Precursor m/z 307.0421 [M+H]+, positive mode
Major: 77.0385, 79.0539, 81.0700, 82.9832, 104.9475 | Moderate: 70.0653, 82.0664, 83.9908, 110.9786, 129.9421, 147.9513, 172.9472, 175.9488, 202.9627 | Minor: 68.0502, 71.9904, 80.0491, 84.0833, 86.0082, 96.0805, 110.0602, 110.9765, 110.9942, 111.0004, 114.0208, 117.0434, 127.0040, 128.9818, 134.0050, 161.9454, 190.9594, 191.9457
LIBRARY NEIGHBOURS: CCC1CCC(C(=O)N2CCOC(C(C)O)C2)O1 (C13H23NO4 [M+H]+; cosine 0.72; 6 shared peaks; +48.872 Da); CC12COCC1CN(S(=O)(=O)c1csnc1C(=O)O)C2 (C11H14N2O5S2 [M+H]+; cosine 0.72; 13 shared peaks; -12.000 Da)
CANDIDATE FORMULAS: C10H14N2O5S2 (+1.3 ppm), C8H19O6PS2 (-4.1 ppm), C8H11ClF4N4S (+6.3 ppm), C14H6N6OS (+8.0 ppm); 81 CHNOPSFCl formulas within 10 ppm
FORMULA: C10H14N2O5S2
RDBE: 5
SMILES: O=C(O)c1nscc1S(=O)(=O)NCC1CCCOC1
INSTRUMENT: Bruker timsTOF Pro 2
COLLISION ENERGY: 60 eV
CCS: 158.5
